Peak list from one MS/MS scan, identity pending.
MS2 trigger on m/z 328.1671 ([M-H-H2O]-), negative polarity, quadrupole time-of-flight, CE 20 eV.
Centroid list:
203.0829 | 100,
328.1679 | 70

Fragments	203.0829 C11H11N2O2-
Formula	C18H25N3O4
Smiles	C1C(=O)N(C(C)C)CC1C(=O)NCCNC(=O)c1ccc(OC)cc1
